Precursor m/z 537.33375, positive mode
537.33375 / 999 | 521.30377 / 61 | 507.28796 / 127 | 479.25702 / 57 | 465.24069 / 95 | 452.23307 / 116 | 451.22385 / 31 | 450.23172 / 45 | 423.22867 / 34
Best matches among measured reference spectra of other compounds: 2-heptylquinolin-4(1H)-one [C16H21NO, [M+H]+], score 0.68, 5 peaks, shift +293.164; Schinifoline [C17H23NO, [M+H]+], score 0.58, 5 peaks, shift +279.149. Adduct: [M+H]+. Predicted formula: C33H40N6O. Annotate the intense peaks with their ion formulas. 507.28796 C31H35N6O+, 465.24069 C28H29N6O+, 452.23307 C27H28N6O+. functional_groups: phenol; tertiary amine; aniline nitrogen; benzene ring; piperazine; imidazole. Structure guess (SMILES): CN1CCN(c2ccc3nc(-c4ccc5nc(-c6cc(C(C)(C)C)c(O)c(C(C)(C)C)c6)[nH]c5c4)[nH]c3c2)CC1. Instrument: Orbitrap ID-X, MSn scans merged into one pseudo-MS2. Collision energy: NCE 20/40/60/75 merged.
